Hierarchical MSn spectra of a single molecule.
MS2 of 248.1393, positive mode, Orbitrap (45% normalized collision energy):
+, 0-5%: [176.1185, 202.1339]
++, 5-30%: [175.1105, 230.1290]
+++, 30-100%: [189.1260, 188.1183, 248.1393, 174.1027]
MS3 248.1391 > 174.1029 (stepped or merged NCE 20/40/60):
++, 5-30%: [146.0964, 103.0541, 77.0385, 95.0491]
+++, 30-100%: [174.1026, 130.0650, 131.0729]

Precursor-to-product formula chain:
C13H18N3O2+ -(C3H6O2)-> C10H12N3+
How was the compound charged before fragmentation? [M+H]+
What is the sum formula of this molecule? C13H17N3O2
Can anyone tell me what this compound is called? 3-{tetramethyl-1H-pyrazolo[3,4-b]pyridin-5-yl}propanoic acid
Structure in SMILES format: Cc1nn(C)c2nc(C)c(CCC(=O)O)c(C)c12
